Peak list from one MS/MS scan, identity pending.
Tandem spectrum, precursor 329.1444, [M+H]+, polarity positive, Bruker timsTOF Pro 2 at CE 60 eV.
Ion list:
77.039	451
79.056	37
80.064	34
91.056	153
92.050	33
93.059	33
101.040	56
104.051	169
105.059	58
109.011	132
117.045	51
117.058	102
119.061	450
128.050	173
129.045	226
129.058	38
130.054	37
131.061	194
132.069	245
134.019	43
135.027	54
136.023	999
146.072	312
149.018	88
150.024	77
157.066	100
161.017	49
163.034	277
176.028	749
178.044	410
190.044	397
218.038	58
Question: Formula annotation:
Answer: C17H20N4OS
Question: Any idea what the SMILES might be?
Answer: C#CC(CC)(CC)NC(=O)CSc1nncn1-c1ccccc1
